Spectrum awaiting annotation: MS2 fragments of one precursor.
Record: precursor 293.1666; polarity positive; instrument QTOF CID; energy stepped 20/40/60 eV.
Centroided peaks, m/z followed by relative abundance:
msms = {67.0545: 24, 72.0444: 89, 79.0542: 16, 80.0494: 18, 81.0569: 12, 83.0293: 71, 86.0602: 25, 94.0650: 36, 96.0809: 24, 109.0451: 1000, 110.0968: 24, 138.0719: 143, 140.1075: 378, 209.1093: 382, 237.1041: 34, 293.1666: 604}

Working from [M+H]+: M = 293.1666 - 1.0073 = 292.1593 Da.
formula_candidates=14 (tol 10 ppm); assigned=C16H21FN2O2; error=+2.1 ppm; rdbe=7
So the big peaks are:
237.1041 C12H14FN2O2+, loss of C4H8
209.1093 C11H14FN2O+, loss of C5H8O
140.1075 C8H14NO+, loss of C8H8FNO
138.0719 C8H9FN+, loss of C8H13NO2
109.0451 C7H6F+, loss of C9H16N2O2; fluorobenzyl
94.0650 C6H8N+, loss of C10H14FNO2
72.0444 C3H6NO+, loss of C13H16FNO
Substructures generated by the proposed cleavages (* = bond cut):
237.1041 *CN(CCO*)CC(=O)NCc1ccccc1F
140.1075 *CN1CCOC(C2CC2)C1
109.0451 *Cc1ccccc1F
72.0444 *CNC(=O)C*
Best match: O=C(CN1CCOC(C2CC2)C1)NCc1ccccc1F [C16H21FN2O2]
